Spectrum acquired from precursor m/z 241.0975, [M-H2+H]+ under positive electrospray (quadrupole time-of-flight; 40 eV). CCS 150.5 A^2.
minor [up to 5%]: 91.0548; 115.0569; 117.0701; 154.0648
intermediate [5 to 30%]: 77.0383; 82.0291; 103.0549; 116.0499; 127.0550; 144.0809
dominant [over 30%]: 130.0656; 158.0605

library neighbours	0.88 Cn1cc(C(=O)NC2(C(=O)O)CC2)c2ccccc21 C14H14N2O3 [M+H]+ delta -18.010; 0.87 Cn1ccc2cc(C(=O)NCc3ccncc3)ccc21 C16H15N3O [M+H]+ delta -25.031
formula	C14H14N2O2
precursor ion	C14H13N2O2+
smiles	Cc1cc(C(=O)NC2CCc3ccccc32)on1
